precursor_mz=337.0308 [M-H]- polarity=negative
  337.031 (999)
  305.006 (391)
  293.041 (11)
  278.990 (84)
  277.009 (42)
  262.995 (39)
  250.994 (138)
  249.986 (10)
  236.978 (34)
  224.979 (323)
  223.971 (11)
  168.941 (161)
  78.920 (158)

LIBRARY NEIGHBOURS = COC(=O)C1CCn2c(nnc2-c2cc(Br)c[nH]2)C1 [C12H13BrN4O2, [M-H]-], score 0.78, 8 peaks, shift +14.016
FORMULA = C13H15BrN4O2
NEUTRAL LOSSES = CH4O (methanol) to 305.006
SMILES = c1(Br)c[nH]c(-c2nnc3n2CCC(C(=O)OC)CC3)c1
INSTRUMENT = Bruker timsTOF Pro 2
COLLISION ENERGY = stepped 20/40/60 eV
CCS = 174.3
